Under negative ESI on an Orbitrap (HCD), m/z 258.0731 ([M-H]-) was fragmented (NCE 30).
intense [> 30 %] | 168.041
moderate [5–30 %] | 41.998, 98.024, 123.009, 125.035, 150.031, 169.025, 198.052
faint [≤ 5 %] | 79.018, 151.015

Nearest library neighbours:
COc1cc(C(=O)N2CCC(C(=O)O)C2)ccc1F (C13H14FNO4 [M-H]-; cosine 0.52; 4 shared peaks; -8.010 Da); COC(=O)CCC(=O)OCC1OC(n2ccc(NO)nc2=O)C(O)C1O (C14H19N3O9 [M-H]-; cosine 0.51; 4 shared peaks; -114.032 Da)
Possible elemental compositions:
C9H13N3O6 (-0.2 ppm), C7H15F2N3O3S (+0.6 ppm), C8H19FNO3PS (-1.4 ppm), C15H11F2NO (-1.9 ppm), C18H10FN (+2.5 ppm); 13 CHNOPSFCl formulas within 5 ppm
Molecular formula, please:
C9H13N3O6
What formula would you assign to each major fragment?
198.052 C7H8N3O4-; 169.025 C6H5N2O4-; 168.041 C6H6N3O3-; 151.015 C6H3N2O3-; 150.031 C6H4N3O2-; 125.035 C5H5N2O2-; 79.018 C5H3O-; 41.998 CNO-
Resolved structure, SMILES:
NC(=O)c1n[nH]c(C2OC(CO)C(O)C2O)c1O
Common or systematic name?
Pyrazofurin
